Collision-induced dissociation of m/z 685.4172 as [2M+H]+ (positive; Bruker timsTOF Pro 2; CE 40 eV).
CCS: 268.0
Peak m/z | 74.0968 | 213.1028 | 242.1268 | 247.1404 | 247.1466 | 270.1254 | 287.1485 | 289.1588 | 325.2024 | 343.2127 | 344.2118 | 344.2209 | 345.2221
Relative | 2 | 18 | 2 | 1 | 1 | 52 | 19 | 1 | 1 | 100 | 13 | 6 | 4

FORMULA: C19H26N4O2
RDBE: 9
SMILES: Cc1cc(C)n(Cc2ccc(C(=O)NCC(=O)NC(C)(C)C)cc2)n1
